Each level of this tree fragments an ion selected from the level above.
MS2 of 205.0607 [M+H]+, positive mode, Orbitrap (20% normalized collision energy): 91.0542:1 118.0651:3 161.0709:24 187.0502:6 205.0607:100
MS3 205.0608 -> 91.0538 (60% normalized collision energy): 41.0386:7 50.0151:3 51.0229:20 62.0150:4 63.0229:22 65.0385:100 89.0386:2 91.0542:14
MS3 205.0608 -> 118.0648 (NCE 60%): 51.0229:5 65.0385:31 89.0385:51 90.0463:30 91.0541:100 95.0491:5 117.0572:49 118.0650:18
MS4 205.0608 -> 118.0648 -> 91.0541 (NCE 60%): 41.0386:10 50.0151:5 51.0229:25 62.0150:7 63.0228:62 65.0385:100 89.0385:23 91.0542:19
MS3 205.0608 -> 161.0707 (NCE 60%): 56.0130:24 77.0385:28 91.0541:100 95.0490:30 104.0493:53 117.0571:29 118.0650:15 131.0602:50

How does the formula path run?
C10H9N2O3+ -(CO2)-> C9H9N2O+
formula: C10H8N2O3
smiles: O=C(O)c1ccc(-n2cc[nH]c2=O)cc1
